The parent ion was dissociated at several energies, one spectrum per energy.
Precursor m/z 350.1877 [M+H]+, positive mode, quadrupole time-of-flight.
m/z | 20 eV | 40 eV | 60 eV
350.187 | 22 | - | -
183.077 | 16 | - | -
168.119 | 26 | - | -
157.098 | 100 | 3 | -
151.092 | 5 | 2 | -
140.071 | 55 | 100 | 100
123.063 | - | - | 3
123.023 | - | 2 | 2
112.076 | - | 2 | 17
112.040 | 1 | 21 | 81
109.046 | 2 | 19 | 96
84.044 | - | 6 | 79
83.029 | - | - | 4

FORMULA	C18H24FN3O3
SMILES	CC(C)(CNC(=O)NCCCN1C(=O)CCC1=O)c1ccccc1F
NAME	3-[3-(2,5-dioxopyrrolidin-1-yl)propyl]-1-[2-(2-fluorophenyl)-2-methylpropyl]urea
